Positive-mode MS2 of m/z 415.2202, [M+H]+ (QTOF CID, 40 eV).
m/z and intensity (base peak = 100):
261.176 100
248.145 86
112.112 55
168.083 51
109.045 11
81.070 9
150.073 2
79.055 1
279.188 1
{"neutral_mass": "414.2119", "precursor_ion": "C24H29F2N2O2+", "fragments": "261.176 C16H22FN2+, 112.112 C7H14N+, 109.045 C7H6F+", "diagnostic_ions": "109.045 = fluorobenzyl", "formula": "C24H28F2N2O2", "rdbe": "11", "groups": "amide; benzene ring; aryl fluoride", "smiles": "CN(C(=O)Cc1cccc(F)c1)C1CCCCC1N(C)C(=O)Cc1cccc(F)c1"}
